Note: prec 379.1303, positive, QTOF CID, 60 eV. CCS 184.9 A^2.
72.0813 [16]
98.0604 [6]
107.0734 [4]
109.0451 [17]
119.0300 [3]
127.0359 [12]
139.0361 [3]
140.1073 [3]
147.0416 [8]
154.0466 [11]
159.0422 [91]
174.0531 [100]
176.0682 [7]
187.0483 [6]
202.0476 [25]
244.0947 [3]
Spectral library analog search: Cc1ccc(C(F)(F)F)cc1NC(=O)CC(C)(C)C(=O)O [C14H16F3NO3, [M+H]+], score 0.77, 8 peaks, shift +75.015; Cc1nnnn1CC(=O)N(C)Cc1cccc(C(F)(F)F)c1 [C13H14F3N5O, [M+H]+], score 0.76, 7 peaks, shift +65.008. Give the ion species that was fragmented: [M+H]+. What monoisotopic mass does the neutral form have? 378.1225. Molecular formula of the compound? C16H21F3N2O3S. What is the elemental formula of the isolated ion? C16H22F3N2O3S+. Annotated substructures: amide, sulfonamide, benzene ring, pyrrolidine, trifluoromethyl. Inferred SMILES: Cc1cc(NC(=O)CCCS(=O)(=O)N2CCCC2)cc(C(F)(F)F)c1.
